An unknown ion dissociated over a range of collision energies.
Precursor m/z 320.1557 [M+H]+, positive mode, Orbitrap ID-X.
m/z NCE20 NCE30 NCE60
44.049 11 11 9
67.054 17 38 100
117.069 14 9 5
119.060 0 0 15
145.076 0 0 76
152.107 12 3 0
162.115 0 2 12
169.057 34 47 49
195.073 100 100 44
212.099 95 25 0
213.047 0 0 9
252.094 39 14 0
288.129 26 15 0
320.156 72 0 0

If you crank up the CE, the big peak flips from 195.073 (C10H9F2N2+) to 67.054 (C5H7+).
Fragments: 252.094 C12H12F2N3O+; 212.099 C10H12F2N3+; 195.073 C10H9F2N2+; 169.057 C8H7F2N2+; 152.107 C9H14NO+; 145.076 C9H9N2+; 119.060 C7H7N2+; 67.054 C5H7+
Formula: C17H19F2N3O
Smiles: CC(NC(=O)CC1C=CCC1)c1nc2ccccc2n1C(F)F
